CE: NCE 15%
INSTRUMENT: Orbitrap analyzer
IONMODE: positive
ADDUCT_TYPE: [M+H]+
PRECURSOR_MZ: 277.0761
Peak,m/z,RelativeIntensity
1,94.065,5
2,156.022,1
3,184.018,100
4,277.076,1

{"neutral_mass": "276.0681", "formula": "C12H12N4O2S", "precursor_ion": "C12H13N4O2S+", "fragments": "184.018 C6H6N3O2S+, 94.065 C6H8N+", "rdbe": "9", "smiles": "Cc1n[nH]c(SCC(=O)Nc2ccccc2)nc1=O"}
